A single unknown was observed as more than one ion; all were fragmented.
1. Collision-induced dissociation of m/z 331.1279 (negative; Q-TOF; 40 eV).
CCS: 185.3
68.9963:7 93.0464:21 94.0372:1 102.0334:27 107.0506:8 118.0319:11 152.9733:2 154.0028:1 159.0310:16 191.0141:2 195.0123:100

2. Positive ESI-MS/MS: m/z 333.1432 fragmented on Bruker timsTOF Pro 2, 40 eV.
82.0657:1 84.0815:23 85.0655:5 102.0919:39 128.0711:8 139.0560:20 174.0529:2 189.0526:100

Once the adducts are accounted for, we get 332.1352 from 331.1279 as [M-H]-, 332.1359 from 333.1432 as [M+H]+.
Q: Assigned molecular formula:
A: C15H19F3N2O3
Q: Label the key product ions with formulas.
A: from the [M+H]+ precursor, 189.0526 C9H8F3O+, 128.0711 C6H10NO2+, 102.0919 C5H12NO+, 85.0655 C5H9O+, 84.0815 C5H10N+
Q: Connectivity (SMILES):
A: COc1ccc(C(NC(=O)N2CCCC2CO)C(F)(F)F)cc1
